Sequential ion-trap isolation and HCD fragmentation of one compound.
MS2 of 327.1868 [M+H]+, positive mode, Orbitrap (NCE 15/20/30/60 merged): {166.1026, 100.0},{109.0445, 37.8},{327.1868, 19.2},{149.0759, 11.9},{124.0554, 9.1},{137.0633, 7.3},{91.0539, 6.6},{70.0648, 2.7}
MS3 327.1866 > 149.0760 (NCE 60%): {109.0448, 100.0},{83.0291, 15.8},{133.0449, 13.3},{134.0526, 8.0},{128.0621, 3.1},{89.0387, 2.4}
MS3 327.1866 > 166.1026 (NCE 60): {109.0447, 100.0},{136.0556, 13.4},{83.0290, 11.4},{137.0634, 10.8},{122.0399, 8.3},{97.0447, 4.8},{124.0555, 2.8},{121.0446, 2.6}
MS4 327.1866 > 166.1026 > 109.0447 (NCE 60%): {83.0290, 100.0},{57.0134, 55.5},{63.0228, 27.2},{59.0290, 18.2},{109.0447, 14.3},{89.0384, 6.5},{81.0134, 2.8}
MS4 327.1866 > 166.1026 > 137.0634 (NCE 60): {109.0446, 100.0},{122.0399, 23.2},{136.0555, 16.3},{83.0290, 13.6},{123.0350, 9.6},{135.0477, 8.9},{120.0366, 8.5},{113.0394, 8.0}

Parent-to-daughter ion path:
C20H24FN2O+ -(C10H14N2O)-> C10H10F+
C20H24FN2O+ -(C10H11NO)-> C10H13FN+ -(C3H7N)-> C7H6F+
C20H24FN2O+ -(C10H11NO)-> C10H13FN+ -(C2H5)-> C8H8FN+
1. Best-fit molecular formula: C20H23FN2O
2. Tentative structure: c1(CCCNC(=O)NCC2(c3ccc(F)cc3)CC2)ccccc1
